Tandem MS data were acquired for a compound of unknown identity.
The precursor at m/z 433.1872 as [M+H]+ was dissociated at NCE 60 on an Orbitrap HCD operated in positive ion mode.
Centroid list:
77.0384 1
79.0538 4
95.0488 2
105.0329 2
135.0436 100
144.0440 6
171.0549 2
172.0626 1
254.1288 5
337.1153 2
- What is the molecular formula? C24H24N4O4
- Substructure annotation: amide, benzene ring, indole
- Proposed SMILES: CC(C)Cc1nnc(-c2cc3ccccc3n2CC(=O)NCc2ccc3c(c2)OCO3)o1
